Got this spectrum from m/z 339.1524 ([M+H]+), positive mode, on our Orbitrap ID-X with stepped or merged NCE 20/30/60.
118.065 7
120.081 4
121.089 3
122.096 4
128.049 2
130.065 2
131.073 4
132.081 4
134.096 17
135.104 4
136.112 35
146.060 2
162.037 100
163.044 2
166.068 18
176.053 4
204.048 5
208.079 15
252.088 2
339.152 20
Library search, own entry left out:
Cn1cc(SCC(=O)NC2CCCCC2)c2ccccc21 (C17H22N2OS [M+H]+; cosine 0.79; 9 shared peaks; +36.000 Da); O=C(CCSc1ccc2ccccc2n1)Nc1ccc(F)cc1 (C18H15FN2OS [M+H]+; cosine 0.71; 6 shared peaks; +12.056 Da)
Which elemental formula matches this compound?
C20H22N2OS
Note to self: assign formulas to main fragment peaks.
208.079 C11H14NOS+; 204.048 C11H10NOS+; 166.068 C9H12NS+; 162.037 C9H8NS+; 136.112 C9H14N+; 135.104 C9H13N+; 134.096 C9H12N+; 118.065 C8H8N+
Structure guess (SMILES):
Cc1cc(C)c(NC(=O)CSc2cn(C)c3ccccc23)c(C)c1
